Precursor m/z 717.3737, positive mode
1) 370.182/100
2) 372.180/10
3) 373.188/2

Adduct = [2M+Na]+
Neutral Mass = 347.1919
Formula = C20H29NO2S
Instrument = Bruker timsTOF Pro 2
Collision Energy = 40 eV
Ccs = 263.8
